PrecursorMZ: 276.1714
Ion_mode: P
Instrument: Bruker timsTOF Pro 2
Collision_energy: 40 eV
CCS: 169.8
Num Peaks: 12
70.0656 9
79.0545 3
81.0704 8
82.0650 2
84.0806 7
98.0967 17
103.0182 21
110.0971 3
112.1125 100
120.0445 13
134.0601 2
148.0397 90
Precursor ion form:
[M+H]+
Which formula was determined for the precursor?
C15H22N3O2+
List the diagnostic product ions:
70.0656 = pyrrolinium (proline/pyrrolidine immonium)
Q: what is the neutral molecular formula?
C15H21N3O2
Proposed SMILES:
CC1CCC(CNC(=O)c2ccc(C(N)=O)cc2)N1C
